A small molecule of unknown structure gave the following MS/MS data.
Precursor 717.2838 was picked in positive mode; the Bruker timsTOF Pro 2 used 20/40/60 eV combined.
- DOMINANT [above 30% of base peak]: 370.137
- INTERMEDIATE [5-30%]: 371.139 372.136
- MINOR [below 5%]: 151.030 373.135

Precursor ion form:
[2M+Na]+
Give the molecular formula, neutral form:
C18H22FN3OS
SMILES:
CN(Cc1nccs1)C(=O)NC(c1ccccc1F)C1CCCC1
